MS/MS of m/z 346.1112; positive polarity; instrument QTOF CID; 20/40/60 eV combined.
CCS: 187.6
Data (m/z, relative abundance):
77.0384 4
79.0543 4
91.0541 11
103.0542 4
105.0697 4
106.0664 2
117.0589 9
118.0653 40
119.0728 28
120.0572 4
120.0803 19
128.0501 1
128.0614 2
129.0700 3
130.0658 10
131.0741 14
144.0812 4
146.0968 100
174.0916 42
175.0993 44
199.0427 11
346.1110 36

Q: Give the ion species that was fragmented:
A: [M+H]+
Q: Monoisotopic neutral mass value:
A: 345.1035
Q: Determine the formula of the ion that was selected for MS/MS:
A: C18H20NO4S+
Q: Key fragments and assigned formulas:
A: 175.0993 C11H13NO+; 174.0916 C11H12NO+; 146.0968 C10H12N+; 131.0741 C9H9N+; 120.0803 C8H10N+; 119.0728 C8H9N+; 118.0653 C8H8N+; 91.0541 C7H7+
Q: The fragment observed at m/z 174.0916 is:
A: C11H12NO+
Q: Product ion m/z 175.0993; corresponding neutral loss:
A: C7H7O3S
Q: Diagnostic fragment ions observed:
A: 91.0541 = benzyl/tropylium
Q: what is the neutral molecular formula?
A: C18H19NO4S
Q: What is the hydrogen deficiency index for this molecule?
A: 10
Q: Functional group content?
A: amide, benzene ring
Q: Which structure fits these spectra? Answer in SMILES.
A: S(C)(=O)(=O)c1ccc(OC(C)C(=O)N2CCc3ccccc32)cc1
